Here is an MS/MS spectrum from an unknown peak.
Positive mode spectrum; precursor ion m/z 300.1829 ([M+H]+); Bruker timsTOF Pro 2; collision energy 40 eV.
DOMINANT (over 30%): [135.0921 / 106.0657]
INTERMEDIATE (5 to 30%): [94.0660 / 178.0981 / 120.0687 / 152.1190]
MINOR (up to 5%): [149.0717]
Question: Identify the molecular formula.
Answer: C16H21N5O
Question: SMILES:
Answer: CN(C)c1cccc(CNC(=O)NCCc2cccnc2)n1
Question: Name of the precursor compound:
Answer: 3-{[6-(dimethylamino)pyridin-2-yl]methyl}-1-[2-(pyridin-3-yl)ethyl]urea
